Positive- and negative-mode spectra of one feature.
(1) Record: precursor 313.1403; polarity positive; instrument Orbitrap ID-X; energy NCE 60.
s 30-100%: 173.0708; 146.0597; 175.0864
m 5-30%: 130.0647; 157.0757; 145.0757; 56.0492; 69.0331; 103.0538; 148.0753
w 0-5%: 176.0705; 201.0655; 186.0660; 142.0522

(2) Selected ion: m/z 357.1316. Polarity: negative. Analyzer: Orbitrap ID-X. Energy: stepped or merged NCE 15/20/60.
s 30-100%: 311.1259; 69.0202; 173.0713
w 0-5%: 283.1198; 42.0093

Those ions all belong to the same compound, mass 312.1330 from 313.1403 as [M+H]+; 312.1334 from 357.1316 as [M+HCOO]-.
Formula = C15H16N6O2
Fragments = from the [M+H]+ precursor, 175.0864 C10H11N2O+; 173.0708 C10H9N2O+; 157.0757 C10H9N2+; 146.0597 C9H8NO+; 130.0647 C9H8N+
Smiles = Cc1cc(=O)[nH]c2cc(NC(=O)CCCn3cnnn3)ccc12
